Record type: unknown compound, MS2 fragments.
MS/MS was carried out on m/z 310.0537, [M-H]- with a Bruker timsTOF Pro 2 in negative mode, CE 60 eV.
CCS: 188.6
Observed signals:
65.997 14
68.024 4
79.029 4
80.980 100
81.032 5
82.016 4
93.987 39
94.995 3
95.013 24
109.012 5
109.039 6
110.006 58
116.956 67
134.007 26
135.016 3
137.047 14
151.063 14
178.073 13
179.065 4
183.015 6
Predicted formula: C12H14ClN5OS. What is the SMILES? n1n[nH]cc1C(=O)N1CCN(Cc2ccc(Cl)s2)CC1.
